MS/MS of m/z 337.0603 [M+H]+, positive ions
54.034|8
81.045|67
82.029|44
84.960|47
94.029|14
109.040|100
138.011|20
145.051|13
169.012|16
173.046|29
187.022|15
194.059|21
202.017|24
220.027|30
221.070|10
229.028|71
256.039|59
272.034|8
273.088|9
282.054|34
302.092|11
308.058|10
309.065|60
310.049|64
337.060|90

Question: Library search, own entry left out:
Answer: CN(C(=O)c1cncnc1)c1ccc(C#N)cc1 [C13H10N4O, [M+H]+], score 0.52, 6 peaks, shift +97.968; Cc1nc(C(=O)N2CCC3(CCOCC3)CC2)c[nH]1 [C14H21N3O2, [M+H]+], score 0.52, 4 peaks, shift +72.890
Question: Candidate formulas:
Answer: C16H9ClN6O (+1.2 ppm), C12H10FN6O3P (-1.7 ppm), C16H8F4N2O2 (+2.5 ppm), C16H17ClN2S2 (+2.5 ppm); 59 CHNOPSFCl formulas within 5 ppm
Question: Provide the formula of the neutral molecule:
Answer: C16H9ClN6O
Question: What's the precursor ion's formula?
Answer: C16H10ClN6O+
Question: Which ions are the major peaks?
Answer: 309.065 C15H10ClN6+, 308.058 C15H9ClN6+, 302.092 C16H10N6O+, 273.088 C15H9N6+
Question: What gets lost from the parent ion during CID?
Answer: CO (carbon monoxide) to 309.065; Cl (a chlorine radical) to 302.092
Question: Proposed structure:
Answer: Clc1ccccc1-n1ncc2c1ncn1nc(-c3ccco3)nc21
Question: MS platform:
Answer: Orbitrap ID-X
Question: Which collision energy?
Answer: NCE 45%
